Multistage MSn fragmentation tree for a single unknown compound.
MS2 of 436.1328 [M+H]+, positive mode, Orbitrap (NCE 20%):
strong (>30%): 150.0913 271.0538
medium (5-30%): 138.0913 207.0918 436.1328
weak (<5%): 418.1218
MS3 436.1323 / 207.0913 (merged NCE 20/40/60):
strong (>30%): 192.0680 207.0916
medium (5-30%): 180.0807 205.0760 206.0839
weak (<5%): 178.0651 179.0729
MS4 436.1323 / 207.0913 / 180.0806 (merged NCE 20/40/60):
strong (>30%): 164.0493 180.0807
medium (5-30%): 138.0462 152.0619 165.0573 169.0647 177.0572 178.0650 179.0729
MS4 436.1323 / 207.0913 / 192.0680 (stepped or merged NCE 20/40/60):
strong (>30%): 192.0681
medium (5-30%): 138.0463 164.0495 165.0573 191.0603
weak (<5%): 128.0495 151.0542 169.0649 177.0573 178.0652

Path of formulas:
C23H22N3O4S+, minus C9H11NO4S gives C14H11N2+, minus CHN gives C13H10N+
C23H22N3O4S+, minus C9H11NO4S gives C14H11N2+, minus CH3 gives C13H8N2+
Question: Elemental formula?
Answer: C23H21N3O4S
Question: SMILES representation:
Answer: COc1ccc(C)cc1NC(=O)CN1N=C(c2ccccc2)c2ccccc2S1(=O)=O
